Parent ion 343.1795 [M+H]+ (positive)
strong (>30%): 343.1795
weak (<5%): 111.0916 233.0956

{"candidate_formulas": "C14H28ClFN2O4 (+0.2 ppm), C15H26N4O3S (-1.0 ppm), C12H27FN4O4S (-4.3 ppm); 21 CHNOPSFCl formulas within 5 ppm", "formula": "C15H26N4O3S", "fragments": "233.0956 C9H17N2O3S+", "smiles": "Cc1nn(C)c(C)c1S(=O)(=O)NC1CCN(C2CCOCC2)C1", "instrument": "Orbitrap ID-X", "collision_energy": "15% (normalized)"}
